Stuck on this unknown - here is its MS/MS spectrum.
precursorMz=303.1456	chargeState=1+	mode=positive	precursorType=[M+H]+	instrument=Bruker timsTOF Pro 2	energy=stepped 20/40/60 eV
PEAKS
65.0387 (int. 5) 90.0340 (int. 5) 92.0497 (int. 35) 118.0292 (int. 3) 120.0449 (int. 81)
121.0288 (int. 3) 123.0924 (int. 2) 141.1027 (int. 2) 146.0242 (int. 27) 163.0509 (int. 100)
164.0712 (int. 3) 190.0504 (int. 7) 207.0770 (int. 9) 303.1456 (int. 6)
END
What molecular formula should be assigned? C15H18N4O3. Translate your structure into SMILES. Cc1cc(C)n(CCOC(=O)c2ccc(NC(N)=O)cc2)n1. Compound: 2-(3,5-dimethyl-1H-pyrazol-1-yl)ethyl 4-(carbamoylamino)benzoate.
